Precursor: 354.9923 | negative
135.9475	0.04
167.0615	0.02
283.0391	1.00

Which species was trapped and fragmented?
[M+Cl]-
Candidate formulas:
C14H10Cl2N4O (-0.8 ppm), C10H10F5O4P (-2.5 ppm), C11H14FN2O2PS2 (+3.3 ppm), C11H16Cl2F2O2S (+4.0 ppm); 54 CHNOPSFCl formulas within 5 ppm
Composition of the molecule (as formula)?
C14H10Cl2N4O
Label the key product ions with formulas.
283.0391 C14H8ClN4O-; 135.9475 C2Cl2N3-
Structure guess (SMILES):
C(C(=O)Nc1ccc2ccccc2c1)n1nc(Cl)nc1Cl
Compound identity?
2-(3,5-dichloro-1H-1,2,4-triazol-1-yl)-N-(2-naphthyl)acetamide
Which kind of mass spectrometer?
Orbitrap ID-X, MSn scans merged into one pseudo-MS2
CE:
merged NCE 15/20/40/60
